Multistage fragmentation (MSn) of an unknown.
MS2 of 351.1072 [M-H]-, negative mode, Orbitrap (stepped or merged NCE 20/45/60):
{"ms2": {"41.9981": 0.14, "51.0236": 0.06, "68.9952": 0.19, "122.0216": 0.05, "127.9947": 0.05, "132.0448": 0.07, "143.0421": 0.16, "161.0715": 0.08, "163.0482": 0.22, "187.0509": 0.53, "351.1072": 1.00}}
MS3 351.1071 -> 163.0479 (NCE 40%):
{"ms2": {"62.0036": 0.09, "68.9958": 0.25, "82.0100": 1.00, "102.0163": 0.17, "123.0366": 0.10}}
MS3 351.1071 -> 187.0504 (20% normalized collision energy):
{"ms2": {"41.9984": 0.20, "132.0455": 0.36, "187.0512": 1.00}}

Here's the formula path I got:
C16H14F3N4O2- -(C10H8N2O2)-> C6H6F3N2-
C16H14F3N4O2- -(C6H7F3N2)-> C10H7N2O2-
1. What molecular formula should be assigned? C16H15F3N4O2
2. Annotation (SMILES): Cc1nn(CC(F)(F)F)cc1C(=O)Nc1ccc2c(c1)C(=O)NCC2
